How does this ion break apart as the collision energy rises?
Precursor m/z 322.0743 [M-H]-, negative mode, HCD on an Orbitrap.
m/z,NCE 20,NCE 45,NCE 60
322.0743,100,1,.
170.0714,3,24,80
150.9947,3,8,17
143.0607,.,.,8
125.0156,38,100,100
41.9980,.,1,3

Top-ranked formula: C18H14ClN3O. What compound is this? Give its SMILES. O=C(Cc1ccc(Cl)cc1)Nc1cnc(-c2ccccc2)nc1.
